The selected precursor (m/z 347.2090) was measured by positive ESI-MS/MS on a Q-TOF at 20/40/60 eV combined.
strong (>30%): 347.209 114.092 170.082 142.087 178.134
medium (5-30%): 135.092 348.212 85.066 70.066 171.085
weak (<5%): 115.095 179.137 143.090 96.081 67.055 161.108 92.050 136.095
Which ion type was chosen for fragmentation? [M+H]+
What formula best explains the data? C18H26N4O3
Please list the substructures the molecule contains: amide; lactam; alcohol; aniline nitrogen; pyridine; piperazine
Give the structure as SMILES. Cc1ccnc(N2CCN(C(=O)CN3CCCCC(O)C3=O)CC2)c1
